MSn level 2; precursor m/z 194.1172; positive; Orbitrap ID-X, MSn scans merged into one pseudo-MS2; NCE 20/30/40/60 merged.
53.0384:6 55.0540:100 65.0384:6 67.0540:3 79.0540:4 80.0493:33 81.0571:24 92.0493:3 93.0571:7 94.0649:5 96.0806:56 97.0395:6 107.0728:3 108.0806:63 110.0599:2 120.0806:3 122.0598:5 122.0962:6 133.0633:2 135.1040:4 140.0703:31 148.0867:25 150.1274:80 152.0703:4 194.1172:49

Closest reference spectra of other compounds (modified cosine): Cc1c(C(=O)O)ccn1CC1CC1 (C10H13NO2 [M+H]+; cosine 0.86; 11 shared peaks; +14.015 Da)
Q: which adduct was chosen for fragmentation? [M+H]+
Which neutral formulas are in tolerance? C11H15NO2 (-1.8 ppm), C6H16ClN5 (+2.6 ppm)
Q: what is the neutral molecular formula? C11H15NO2
Q: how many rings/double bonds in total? 5
Functional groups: carboxylic acid
Which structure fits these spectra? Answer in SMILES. Cc1cc(C(=O)O)c(C)n1CC1CC1
